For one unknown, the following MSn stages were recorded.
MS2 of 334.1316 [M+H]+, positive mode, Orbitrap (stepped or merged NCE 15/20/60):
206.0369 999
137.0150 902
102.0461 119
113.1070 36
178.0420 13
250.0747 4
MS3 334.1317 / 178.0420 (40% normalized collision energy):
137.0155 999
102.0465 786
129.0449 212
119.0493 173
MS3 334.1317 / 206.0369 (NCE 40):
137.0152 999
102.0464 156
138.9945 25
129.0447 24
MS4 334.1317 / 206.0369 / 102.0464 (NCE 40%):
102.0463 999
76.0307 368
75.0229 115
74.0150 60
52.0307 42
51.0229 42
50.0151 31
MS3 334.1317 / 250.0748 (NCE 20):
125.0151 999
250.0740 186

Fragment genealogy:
C17H21ClN3O2+, minus C7H12N2O2 gives C10H9ClN+
C17H21ClN3O2+, minus C6H12N2O gives C11H9ClNO+
C17H21ClN3O2+, minus C5H8O gives C12H13ClN3O+
FORMULA	C17H20ClN3O2
SMILES	Cc1nc(CN2CC(=O)N(C)C(C)C2)oc1-c1ccc(Cl)cc1
